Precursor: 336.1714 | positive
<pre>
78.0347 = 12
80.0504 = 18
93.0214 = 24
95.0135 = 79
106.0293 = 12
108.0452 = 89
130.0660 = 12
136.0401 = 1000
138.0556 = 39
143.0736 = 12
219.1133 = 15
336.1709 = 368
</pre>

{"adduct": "[M+H]+", "neutral_mass": "335.1634", "formula": "C20H21N3O2", "groups": "amide, methoxy, benzene ring, pyridine, indole, piperidine", "name": "3-[1-(6-methoxypyridine-3-carbonyl)piperidin-4-yl]-1H-indole", "smiles": "COc1ccc(C(=O)N2CCC(c3c[nH]c4ccccc34)CC2)cn1", "instrument": "Bruker timsTOF Pro 2", "collision_energy": "20/40/60 eV combined", "ccs": "186.9"}
